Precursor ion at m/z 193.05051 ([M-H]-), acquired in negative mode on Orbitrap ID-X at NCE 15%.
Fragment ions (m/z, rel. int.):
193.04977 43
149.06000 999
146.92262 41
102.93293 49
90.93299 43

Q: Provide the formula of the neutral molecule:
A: C10H10O4
Q: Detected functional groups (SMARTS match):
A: carboxylic acid; phenol; benzene ring
Q: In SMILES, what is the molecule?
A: O=C(O)C1COc2cc(O)ccc2C1
